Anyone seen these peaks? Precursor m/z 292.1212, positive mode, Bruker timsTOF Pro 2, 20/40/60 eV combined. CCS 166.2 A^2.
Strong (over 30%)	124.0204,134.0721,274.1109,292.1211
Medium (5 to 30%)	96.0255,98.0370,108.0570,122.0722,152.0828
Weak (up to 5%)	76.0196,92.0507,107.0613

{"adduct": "[M+H]+", "candidate_formulas": "C15H18ClN3O (+0.3 ppm), C13H14FN5O2 (+2.6 ppm), C10H18ClF4N3 (+4.8 ppm), C16H13N5O (+6.6 ppm); 28 CHNOPSFCl formulas within 10 ppm", "formula": "C13H14FN5O2", "neutral_losses": "H2O (water) to 274.1109", "rdbe": "9", "smiles": "O=C(NCC1CCC(c2ncn[nH]2)O1)c1ccncc1F"}
